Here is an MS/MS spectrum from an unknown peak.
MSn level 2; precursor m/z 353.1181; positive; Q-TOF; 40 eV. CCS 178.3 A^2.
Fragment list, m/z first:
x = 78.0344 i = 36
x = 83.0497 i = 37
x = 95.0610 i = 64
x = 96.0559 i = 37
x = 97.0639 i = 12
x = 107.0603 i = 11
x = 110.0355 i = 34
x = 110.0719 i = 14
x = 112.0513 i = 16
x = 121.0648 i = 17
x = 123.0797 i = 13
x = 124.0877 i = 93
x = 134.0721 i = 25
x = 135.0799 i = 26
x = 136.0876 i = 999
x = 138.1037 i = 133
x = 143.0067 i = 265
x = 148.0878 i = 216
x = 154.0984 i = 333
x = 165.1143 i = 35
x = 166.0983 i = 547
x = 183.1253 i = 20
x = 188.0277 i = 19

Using [M+H]+, the arithmetic 353.1181 - 1.0073 gives 352.1108 Da for M.
Formula: C16H18ClFN4O2, +1.7 ppm, RDBE 9 (one of 103 candidates at 10 ppm).
The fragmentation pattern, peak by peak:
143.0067 C7H5ClF+, loss of C9H14N4O2
96.0559 C4H6N3+, loss of C12H13ClFNO2
83.0497 C5H7O+, loss of C11H12ClFN4O
78.0344 C5H4N+, loss of C11H15ClFN3O2
For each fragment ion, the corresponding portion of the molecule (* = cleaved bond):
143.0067 *Cc1c(F)cccc1Cl
96.0559 *C(*)c1nnc(C)[nH]1
83.0497 *CC1CCOC1*
Spectrum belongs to 2-(2-chloro-6-fluorophenyl)-N-{[(2S,3S)-2-(5-methyl-4H-1,2,4-triazol-3-yl)oxolan-3-yl]methyl}acetamide (C16H18ClFN4O2); structure given as Cc1nnc(C2OCCC2CNC(=O)Cc2c(F)cccc2Cl)[nH]1.
